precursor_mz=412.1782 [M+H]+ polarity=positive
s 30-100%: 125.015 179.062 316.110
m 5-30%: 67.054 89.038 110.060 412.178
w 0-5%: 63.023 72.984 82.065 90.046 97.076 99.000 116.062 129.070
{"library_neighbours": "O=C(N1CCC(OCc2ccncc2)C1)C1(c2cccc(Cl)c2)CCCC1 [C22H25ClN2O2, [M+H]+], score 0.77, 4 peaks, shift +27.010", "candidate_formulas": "C14H27F5N3O3P (-0.2 ppm), C18H31F2NO3S2 (-1.0 ppm), C23H26ClN3O2 (-1.0 ppm); 59 CHNOPSFCl formulas within 5 ppm", "formula": "C23H26ClN3O2", "diagnostic_ions": "125.015 = chlorobenzyl", "smiles": "Cc1cc(C)n(C(CNC(=O)C2(c3ccc(Cl)cc3)CCCC2)c2ccco2)n1", "instrument": "Orbitrap ID-X, MSn scans merged into one pseudo-MS2", "collision_energy": "stepped or merged NCE 15/20/40/60"}
